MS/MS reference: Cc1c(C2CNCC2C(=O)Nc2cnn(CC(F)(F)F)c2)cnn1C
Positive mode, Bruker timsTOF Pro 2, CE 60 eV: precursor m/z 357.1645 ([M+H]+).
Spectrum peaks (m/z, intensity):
[109.0765,100(C6H9N2+) 123.0915,33(C7H11N2+) 121.0757,24(C7H9N2+) 135.0922,19(C8H11N2+) 138.1031,17(C7H12N3+) 110.0217,13 94.0642,13(C6H8N+) 107.0621,11 150.1031,11(C8H12N3+) 148.0716,10 95.0630,7 122.0736,7 119.0596,6(C7H7N2+) 97.0768,6(C5H9N2+) 176.0437,6(C6H5F3N3+)]
CCS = 179.7
